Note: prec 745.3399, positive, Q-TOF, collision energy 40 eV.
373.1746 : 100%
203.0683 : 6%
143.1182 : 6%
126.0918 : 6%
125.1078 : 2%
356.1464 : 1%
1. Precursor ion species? [2M+H]+
2. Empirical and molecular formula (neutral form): C18H23F3N2O3
3. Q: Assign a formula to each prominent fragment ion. 203.0683 C10H10F3O+; 143.1182 C7H15N2O+; 126.0918 C7H12NO+
4. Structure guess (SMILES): CC(C)(C(=O)NC1CCC(=O)NC1(C)C)c1ccc(OC(F)(F)F)cc1
